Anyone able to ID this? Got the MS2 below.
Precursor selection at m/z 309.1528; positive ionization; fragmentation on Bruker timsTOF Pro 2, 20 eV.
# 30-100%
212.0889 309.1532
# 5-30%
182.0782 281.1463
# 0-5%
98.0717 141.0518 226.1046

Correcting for [M+H]+, the parent compound comes out at 309.1528 - 1.0073 = 308.1455 Da.
Formula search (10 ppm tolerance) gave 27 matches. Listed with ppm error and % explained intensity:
C10H16N10O2 -0.8 ppm, 100%
C15H18F2N4O +2.1 ppm, 100%
C8H15F3N10 +7.1 ppm, 100%
Same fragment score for C15H18F2N4O and C10H16N10O2; reported formula C15H18F2N4O (error +2.1 ppm, RDBE 8).
Explained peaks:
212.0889 C11H12F2NO+, loss of C4H7N3
182.0782 C10H10F2N+, loss of C5H9N3O
Substructures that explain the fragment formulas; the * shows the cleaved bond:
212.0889 *CN1CCOC(c2ccc(F)cc2F)C1
The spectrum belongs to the C15H18F2N4O compound CCn1nncc1CN1CCOC(c2ccc(F)cc2F)C1.
